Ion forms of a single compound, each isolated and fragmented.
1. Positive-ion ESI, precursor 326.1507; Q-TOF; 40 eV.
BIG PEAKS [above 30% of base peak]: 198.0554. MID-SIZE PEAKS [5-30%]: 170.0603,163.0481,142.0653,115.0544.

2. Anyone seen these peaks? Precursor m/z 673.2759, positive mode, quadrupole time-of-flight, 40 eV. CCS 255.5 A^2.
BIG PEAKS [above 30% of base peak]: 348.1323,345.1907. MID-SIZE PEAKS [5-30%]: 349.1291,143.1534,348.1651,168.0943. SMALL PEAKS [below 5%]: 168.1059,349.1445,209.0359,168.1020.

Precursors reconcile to 325.1434 from 326.1507 as [M+H]+, 325.1433 from 673.2759 as [2M+Na]+.
Determine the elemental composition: C18H19N3O3
Identify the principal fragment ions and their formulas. from the [M+H]+ precursor, 198.0554 C12H8NO2+, 170.0603 C11H8NO+, 142.0653 C10H8N+
Assigned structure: NC(=O)CC1CCN(C(=O)c2ncccc2Oc2ccccc2)C1
